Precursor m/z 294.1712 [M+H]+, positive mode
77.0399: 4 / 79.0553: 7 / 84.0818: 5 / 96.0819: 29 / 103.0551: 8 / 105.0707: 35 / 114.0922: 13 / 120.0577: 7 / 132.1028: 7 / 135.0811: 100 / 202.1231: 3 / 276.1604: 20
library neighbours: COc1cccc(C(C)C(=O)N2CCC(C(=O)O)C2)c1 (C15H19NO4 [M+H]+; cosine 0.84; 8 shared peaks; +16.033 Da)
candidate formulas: C13H24FNO5 (+0.2 ppm), C17H19N5 (-0.4 ppm), C16H23NO4 (+4.1 ppm), C13H27NO4S (-7.4 ppm); 16 CHNOPSFCl formulas within 10 ppm
formula: C16H23NO4
smiles: COc1cccc(C(C)C(=O)N2CCCC2(CO)CO)c1
name: 1-[2,2-bis(hydroxymethyl)pyrrolidin-1-yl]-2-(3-methoxyphenyl)propan-1-one
instrument: Bruker timsTOF Pro 2
collision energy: 40 eV
